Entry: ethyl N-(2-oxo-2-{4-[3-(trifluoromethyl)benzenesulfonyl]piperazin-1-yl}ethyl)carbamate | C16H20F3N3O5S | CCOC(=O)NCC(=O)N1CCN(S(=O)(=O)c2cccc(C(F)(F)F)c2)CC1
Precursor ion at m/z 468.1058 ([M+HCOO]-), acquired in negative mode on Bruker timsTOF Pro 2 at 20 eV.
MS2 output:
above 30% of base peak:
376.058 422.100
5-30%:
293.057
